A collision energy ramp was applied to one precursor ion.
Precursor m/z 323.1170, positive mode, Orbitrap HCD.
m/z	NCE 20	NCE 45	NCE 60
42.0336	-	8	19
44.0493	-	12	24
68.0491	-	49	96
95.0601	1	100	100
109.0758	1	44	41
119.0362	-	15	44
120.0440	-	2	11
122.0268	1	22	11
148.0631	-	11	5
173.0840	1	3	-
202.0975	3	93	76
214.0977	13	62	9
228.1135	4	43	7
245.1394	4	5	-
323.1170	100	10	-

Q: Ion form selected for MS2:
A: [M+H]+
Q: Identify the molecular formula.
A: C14H18N4O3S
Q: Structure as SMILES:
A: CS(=O)(=O)NCCn1nc(C2CC2)n(-c2ccccc2)c1=O
